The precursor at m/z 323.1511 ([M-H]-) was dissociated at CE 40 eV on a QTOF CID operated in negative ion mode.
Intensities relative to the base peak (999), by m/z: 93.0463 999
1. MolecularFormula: C18H20N4O2
2. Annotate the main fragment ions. 93.0463 C5H5N2-
3. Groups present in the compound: amide; urea; benzene ring; pyridine; piperidine
4. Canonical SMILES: N(C(=O)Nc1ccncc1)C1CCCN(C(=O)c2ccccc2)C1
